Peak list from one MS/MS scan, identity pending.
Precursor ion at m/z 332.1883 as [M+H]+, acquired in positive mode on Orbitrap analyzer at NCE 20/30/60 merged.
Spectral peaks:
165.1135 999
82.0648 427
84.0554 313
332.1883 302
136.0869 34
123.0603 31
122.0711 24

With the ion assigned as [M+H]+, the free molecule has mass 332.1883 - 1.0073 = 331.1810.
Of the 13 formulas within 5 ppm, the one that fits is C17H22FN5O (+0.6 ppm, RDBE 9).
Which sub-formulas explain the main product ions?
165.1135 C8H13N4+, loss of C9H10FNO
136.0869 C7H10N3+, loss of C10H13FN2O
123.0603 C8H8F+, loss of C9H15N5O
84.0554 C3H6N3+, loss of C14H17FN2O
82.0648 C5H8N+, loss of C12H15FN4O
Fragment-to-structure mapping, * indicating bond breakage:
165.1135 *CN1CCC(c2n[nH]c(C)n2)C1
136.0869 *CCC(C*)c1n[nH]c(C)n1
123.0603 *Cc1ccc(C)c(F)c1
84.0554 *c1n[nH]c(C)n1
The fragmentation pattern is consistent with Cc1nc(C2CCN(CC(=O)NCc3ccc(C)c(F)c3)C2)n[nH]1, formula C17H22FN5O.
